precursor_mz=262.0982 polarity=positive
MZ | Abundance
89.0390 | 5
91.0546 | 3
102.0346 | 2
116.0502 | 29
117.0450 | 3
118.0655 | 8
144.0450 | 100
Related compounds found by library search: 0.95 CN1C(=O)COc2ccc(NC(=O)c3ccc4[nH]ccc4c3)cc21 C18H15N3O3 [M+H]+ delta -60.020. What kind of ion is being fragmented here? [M+H]+. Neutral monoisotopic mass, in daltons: 261.0902. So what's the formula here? C16H11N3O. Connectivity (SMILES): N#Cc1ccc(NC(=O)c2c[nH]c3ccccc23)cc1. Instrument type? Bruker timsTOF Pro 2. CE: 40 eV. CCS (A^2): 165.8.
